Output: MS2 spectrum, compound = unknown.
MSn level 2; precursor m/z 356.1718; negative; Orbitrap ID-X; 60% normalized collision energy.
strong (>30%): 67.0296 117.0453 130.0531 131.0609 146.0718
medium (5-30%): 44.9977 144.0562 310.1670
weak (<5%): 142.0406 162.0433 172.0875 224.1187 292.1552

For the [M+HCOO]- case the neutral comes to 356.1718 - 44.9982 = 311.1736 Da.
10 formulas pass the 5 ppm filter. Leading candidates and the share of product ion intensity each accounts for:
C12H21F4N5 +0.9 ppm, 36%
C17H21N5O -3.3 ppm, 100%
C9H23ClFN9 -4.2 ppm, 38%
Anyone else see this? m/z 292.1552 fits C17H18N5- from C17H21N5O but nothing from C9H23ClFN9.
Since C17H21N5O explains more fragment intensity than any rival, it was chosen (-3.3 ppm, RDBE 10).
Assign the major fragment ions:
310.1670 C17H20N5O-, loss of formic acid from the adduct (CH2O2)
146.0718 C8H8N3-, loss of C10H14N2O3
144.0562 C8H6N3-, loss of C10H16N2O3
131.0609 C8H7N2-, loss of C10H15N3O3
130.0531 C8H6N2-, loss of C10H16N3O3
117.0453 C7H5N2-, loss of C11H17N3O3
67.0296 C3H3N2-, loss of C15H19N3O3
Compound: rac-(1R,2R)-2-{[(1H-indazol-7-yl)methyl]amino}-4-[(1H-pyrazol-1-yl)methyl]cyclopentan-1-ol. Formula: C17H21N5O. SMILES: OC1CC(Cn2cccn2)CC1NCc1cccc2cn[nH]c12.
